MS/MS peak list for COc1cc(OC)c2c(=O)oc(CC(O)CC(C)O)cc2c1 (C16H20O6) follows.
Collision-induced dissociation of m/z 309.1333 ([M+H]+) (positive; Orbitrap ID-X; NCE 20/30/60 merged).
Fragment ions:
149.060	804	C9H9O2+
163.076	194	C10H11O2+
177.055	100	C10H9O3+
191.071	204	C11H11O3+
205.050	332	C11H9O4+
217.123	141	C14H17O2+
221.081	289	C12H13O4+
223.060	230
233.081	112	C13H13O4+
245.118	258	C15H17O3+
247.097	177	C14H15O4+
249.076	377	C13H13O5+
273.113	999	C16H17O4+
291.123	807	C16H19O5+
309.134	430	C16H21O6+
